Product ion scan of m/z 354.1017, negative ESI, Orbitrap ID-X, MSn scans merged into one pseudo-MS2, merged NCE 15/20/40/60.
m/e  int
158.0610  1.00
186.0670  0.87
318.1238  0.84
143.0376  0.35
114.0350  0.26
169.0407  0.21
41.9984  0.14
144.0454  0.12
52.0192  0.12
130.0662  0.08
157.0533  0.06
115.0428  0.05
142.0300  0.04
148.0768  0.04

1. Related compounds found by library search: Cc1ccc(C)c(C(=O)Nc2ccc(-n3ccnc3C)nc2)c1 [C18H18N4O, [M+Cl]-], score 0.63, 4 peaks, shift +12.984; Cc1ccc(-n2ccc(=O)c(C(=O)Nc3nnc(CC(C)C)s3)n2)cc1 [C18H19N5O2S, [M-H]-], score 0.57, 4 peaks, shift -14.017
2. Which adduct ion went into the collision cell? [M+Cl]-
3. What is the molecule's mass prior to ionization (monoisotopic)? 319.1321
4. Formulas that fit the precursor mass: C19H17N3O2 (+0.7 ppm), C16H21ClF3N (+2.6 ppm), C14H17F4N3O (+4.8 ppm); 21 CHNOPSFCl formulas within 5 ppm
5. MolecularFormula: C19H17N3O2
6. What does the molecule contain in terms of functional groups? amide; phenol; benzene ring; pyridine
7. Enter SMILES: O=C(CCc1ccccc1)NN=Cc1ccc2cccc(O)c2n1
